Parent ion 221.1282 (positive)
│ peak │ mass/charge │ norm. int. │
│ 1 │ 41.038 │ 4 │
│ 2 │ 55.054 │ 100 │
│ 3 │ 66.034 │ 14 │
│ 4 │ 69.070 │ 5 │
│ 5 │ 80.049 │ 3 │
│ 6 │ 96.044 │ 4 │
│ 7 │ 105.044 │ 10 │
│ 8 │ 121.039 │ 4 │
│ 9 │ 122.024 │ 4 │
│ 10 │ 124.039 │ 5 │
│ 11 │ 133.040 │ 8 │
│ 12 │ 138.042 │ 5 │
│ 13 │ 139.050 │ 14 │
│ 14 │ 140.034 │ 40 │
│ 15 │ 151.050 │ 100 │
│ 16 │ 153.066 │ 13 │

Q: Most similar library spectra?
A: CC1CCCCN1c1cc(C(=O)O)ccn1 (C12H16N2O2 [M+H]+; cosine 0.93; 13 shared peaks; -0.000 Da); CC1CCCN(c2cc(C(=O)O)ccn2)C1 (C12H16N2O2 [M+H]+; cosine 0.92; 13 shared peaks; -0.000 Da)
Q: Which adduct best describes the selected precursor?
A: [M+H]+
Q: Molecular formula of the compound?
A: C12H16N2O2
Q: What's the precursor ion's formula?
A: C12H17N2O2+
Q: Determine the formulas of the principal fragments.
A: 153.066 C7H9N2O2+, 151.050 C7H7N2O2+, 139.050 C6H7N2O2+, 138.042 C6H6N2O2+, 133.040 C7H5N2O+, 105.044 C6H5N2+, 66.034 C4H4N+, 55.054 C4H7+
Q: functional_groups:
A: carboxylic acid, pyridine, pyrrolidine
Q: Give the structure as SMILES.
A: CCC1CCCN1c1cc(C(=O)O)ccn1
Q: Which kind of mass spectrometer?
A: Orbitrap ID-X
Q: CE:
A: NCE 60%
